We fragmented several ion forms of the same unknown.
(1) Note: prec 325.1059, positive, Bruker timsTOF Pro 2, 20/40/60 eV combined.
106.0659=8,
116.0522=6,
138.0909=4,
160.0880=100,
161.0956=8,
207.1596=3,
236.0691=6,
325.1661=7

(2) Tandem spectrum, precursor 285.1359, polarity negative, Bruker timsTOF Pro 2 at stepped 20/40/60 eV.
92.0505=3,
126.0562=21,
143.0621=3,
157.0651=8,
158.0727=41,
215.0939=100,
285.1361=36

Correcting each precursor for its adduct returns 286.1427 from 325.1059 as [M+K]+, 286.1432 from 285.1359 as [M-H]-.
{"formula": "C15H18N4O2", "fragments": "from the [M+K]+ precursor, 160.0880 C9H10N3+", "smiles": "CCCC(=O)NCC(=O)Nc1ccn(-c2ccccc2)n1"}
